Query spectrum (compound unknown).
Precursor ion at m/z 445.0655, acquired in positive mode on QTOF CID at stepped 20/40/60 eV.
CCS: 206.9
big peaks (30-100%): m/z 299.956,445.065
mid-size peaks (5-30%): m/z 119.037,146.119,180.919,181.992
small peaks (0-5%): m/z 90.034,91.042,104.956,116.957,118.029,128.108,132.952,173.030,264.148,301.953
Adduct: [M+H]+
Formula: C18H21ClN2O5S2
Name: 5-chloro-N-{4-[3-(2-hydroxyethyl)-4-(hydroxymethyl)pyrrolidine-1-carbonyl]phenyl}thiophene-2-sulfonamide
Smiles: O=C(c1ccc(NS(=O)(=O)c2ccc(Cl)s2)cc1)N1CC(CO)C(CCO)C1
